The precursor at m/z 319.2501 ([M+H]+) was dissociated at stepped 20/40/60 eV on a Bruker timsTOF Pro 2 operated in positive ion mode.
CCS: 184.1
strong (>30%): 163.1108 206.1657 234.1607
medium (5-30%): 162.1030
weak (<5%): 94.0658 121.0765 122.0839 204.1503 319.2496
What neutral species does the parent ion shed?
C5H11N (piperidine) to 234.1607
Formula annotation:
C18H30N4O
Proposed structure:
Cc1nc(NC(C)C(=O)N2CCCCC2)nc(C)c1CC(C)C
